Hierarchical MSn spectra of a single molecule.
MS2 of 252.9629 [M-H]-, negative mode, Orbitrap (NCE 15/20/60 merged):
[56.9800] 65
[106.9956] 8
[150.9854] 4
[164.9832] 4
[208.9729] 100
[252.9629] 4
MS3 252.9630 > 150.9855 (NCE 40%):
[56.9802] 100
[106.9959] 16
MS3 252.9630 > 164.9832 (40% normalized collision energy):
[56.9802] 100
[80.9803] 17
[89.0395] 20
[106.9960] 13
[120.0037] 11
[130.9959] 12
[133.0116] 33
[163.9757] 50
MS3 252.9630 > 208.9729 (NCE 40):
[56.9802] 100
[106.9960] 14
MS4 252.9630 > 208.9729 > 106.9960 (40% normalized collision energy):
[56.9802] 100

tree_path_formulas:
C10H5O4S2- -(C2O4)-> C8H5S2-
C10H5O4S2- -(CO2)-> C9H5O2S2-
Formula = C10H6O4S2
Smiles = O=C(O)c1ccc(-c2ccc(C(=O)O)s2)s1
